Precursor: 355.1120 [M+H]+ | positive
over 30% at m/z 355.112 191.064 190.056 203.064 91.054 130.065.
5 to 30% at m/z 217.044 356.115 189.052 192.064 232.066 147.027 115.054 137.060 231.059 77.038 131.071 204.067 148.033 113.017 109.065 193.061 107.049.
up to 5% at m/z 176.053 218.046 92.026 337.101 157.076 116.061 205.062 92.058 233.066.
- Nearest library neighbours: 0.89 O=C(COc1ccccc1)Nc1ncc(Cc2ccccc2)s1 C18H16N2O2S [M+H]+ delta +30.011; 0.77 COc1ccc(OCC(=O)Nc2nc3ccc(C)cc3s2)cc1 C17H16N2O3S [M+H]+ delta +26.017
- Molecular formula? C19H18N2O3S
- Which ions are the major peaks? 217.044 C11H9N2OS+, 203.064 C11H11N2S+, 191.064 C10H11N2S+, 190.056 C10H10N2S+, 91.054 C7H7+
- Fragment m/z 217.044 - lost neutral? C8H10O2
- Structural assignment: c1cccc(Cc2cnc(NC(=O)COc3ccc(OC)cc3)s2)c1
- Instrument: Bruker timsTOF Pro 2
- Collision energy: 20/40/60 eV combined
- Collision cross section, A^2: 191.3
